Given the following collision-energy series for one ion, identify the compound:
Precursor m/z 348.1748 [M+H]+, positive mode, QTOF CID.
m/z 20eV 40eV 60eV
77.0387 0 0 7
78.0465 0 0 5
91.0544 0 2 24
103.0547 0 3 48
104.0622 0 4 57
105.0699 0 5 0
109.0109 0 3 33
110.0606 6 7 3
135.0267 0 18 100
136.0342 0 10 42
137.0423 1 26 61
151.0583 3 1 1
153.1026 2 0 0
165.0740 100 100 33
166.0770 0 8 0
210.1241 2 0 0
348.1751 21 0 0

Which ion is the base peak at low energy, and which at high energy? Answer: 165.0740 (C10H13S+) and 135.0267 (C8H7S+), respectively.
Which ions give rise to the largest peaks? 165.0740 C10H13S+, 137.0423 C8H9S+, 136.0342 C8H8S+, 135.0267 C8H7S+, 109.0109 C6H5S+, 104.0622 C8H8+, 103.0547 C8H7+, 91.0544 C7H7+
What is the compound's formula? C18H25N3O2S
Write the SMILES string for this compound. CCSc1ccc(C(C)NC(=O)N(C)Cc2c(C)noc2C)cc1
